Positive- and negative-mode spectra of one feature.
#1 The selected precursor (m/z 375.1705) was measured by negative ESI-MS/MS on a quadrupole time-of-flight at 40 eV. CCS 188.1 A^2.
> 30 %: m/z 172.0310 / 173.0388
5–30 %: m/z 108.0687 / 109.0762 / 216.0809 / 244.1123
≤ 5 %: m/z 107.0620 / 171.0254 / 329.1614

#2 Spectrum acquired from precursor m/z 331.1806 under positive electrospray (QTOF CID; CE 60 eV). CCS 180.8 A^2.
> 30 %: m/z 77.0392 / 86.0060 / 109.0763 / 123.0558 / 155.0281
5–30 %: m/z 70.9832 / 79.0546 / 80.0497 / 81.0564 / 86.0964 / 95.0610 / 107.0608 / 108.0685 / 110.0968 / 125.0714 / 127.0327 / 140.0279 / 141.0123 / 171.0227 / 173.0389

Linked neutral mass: 330.1723 from 375.1705 as [M+HCOO]-; 330.1733 from 331.1806 as [M+H]+
{"formula": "C14H26N4O3S", "fragments": "from the [M+H]+ precursor, 155.0281 C6H7N2OS+, 141.0123 C5H5N2OS+, 109.0763 C6H9N2+, 107.0608 C6H7N2+, 86.0060 C3H4NS+", "smiles": "c1(S(=O)(=O)N(CC)CC)c(C)nn(CC(=O)NCCC)c1C"}
